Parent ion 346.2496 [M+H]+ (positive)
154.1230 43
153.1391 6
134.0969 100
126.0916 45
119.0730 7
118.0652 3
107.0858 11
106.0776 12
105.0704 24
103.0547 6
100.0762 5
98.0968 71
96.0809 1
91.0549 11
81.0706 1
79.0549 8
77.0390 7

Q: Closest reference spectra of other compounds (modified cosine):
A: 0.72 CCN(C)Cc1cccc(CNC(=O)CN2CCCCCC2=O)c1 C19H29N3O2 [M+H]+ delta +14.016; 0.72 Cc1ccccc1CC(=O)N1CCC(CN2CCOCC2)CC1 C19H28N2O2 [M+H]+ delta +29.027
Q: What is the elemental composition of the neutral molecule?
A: C20H31N3O2
Q: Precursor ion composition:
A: C20H32N3O2+
Q: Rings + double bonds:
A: 7
Q: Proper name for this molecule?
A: 3-[(3,5-dimethylphenyl)amino]-N-[3-(2-oxoazepan-1-yl)propyl]propanamide
Q: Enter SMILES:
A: Cc1cc(C)cc(NCCC(=O)NCCCN2CCCCCC2=O)c1
Q: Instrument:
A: Bruker timsTOF Pro 2
Q: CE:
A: 60 eV
Q: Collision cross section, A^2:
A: 187.8
